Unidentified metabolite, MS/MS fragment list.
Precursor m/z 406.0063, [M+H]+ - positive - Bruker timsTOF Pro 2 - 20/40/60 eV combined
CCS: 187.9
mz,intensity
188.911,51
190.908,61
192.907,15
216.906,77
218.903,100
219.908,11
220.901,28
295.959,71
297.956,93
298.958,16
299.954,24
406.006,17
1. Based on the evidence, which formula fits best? C16H13BrClN5O
2. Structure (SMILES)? Cc1ccc(-n2nc(C)cc2NC(=O)c2ccc(Br)c(Cl)c2)nn1
3. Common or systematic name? 4-bromo-3-chloro-N-[3-methyl-1-(6-methylpyridazin-3-yl)-1H-pyrazol-5-yl]benzamide
